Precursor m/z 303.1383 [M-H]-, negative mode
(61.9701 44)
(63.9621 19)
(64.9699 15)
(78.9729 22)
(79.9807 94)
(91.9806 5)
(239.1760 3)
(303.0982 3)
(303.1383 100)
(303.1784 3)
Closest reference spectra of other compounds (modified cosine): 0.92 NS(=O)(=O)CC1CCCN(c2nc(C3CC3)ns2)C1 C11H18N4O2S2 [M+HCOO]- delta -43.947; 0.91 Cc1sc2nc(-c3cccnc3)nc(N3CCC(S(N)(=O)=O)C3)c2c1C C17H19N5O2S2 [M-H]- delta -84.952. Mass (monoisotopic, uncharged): 304.1457. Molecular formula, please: C13H24N2O4S. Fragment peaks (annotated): 79.9807 H2NO2S-; 78.9729 HNO2S-; 64.9699 HO2S-; 63.9621 O2S-; 61.9701 NOS-. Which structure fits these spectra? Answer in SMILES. C1(C)CN(C(=O)C2(COC)CCC2)CC1CS(N)(=O)=O. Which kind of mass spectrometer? Orbitrap ID-X, MSn scans merged into one pseudo-MS2. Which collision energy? NCE 20/30/40/45/60 merged.
